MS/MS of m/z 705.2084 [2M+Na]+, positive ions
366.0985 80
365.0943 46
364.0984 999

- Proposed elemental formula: C19H19NO3S
- Major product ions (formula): 364.0984 C19H19NNaO3S+
- Which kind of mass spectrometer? Bruker timsTOF Pro 2
- Which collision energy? 20 eV
- Collision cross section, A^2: 293.2
